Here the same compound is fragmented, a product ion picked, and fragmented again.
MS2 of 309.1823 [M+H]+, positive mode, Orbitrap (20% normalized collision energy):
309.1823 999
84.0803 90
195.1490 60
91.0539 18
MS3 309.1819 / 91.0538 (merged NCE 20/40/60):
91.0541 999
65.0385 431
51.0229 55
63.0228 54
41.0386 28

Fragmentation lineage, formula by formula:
C17H21N6+, minus C10H14N6 gives C7H7+
{"formula": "C17H20N6", "name": "3H-[1,2,3]Triazolo[4,5-d]pyrimidine, 7-(4-methyl-1-piperidinyl)-3-(phenylmethyl)-", "smiles": "CC1CCN(c2ncnc3c2nnn3Cc2ccccc2)CC1"}
